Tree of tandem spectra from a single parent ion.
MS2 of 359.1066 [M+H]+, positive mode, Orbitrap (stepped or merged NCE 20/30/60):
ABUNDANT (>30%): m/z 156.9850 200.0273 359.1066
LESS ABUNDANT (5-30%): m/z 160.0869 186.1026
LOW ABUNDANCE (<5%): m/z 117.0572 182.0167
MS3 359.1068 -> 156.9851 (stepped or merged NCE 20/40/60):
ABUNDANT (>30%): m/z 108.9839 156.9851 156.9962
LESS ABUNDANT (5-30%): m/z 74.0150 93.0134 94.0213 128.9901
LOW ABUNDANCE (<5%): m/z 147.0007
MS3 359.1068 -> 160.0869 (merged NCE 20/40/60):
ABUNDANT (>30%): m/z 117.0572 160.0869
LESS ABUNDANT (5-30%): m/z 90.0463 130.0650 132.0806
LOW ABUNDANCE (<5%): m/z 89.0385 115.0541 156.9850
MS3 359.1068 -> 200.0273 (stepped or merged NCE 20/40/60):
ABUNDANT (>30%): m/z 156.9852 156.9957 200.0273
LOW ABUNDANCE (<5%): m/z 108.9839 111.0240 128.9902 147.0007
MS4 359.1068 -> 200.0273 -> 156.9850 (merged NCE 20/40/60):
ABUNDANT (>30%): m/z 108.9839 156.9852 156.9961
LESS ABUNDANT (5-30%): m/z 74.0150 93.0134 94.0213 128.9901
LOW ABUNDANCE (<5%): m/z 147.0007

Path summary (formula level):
C18H17ClFN4O+ -(C11H14N4)-> C7H3ClFO+
C18H17ClFN4O+ -(C9H7ClFNO)-> C9H10N3+
C18H17ClFN4O+ -(C9H9N3)-> C9H8ClFNO+ -(C2H5N)-> C7H3ClFO+
What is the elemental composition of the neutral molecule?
C18H16ClFN4O
Structure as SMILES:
n1(CCNC(=O)c2c(F)cccc2Cl)nc(-c2cccnc2)cc1C
